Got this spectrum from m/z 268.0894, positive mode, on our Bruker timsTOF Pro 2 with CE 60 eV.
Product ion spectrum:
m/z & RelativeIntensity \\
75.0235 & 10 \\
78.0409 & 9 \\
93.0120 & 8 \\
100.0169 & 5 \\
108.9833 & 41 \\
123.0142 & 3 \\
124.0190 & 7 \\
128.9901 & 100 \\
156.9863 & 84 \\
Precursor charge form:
[M+H-NH3]+
What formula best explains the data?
C14H18ClFN2O
Compound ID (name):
1-[1-(4-chloro-2-fluorobenzoyl)piperidin-2-yl]ethan-1-amine
Proposed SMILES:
O=C(c1ccc(Cl)cc1F)N1CCCCC1C(C)N
